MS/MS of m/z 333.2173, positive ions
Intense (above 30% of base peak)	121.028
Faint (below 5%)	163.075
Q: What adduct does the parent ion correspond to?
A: [M+H]+
Q: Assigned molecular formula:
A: C19H28N2O3
Q: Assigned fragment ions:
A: 121.028 C7H5O2+
Q: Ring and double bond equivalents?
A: 7
Q: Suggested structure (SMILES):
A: CC(C)Oc1ccc(C(=O)N2CCCN(C3CCOC3)CC2)cc1
Q: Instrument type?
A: Orbitrap ID-X
Q: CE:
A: 60% (normalized)
